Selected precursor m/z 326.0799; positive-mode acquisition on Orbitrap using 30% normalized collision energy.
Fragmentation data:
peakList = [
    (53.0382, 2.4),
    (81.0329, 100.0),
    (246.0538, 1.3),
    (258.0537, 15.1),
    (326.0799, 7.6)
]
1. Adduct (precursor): [M+H]+
2. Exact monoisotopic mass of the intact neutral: 325.0730
3. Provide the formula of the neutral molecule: C16H12ClN5O
4. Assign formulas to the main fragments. 258.0537 C12H9ClN5+, 81.0329 C5H5O+
5. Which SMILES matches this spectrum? c1cccc(-n2ncc3c(NCc4ccco4)ncnc32)c1Cl
